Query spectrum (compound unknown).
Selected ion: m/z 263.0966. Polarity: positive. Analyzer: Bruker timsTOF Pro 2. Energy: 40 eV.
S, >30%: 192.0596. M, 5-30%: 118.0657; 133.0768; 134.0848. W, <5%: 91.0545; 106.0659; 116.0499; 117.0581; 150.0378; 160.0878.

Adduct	[M+H]+
Formula	C12H14N4OS
Smiles	Cc1ccc(-c2nnc(SCCC(N)=O)[nH]2)cc1
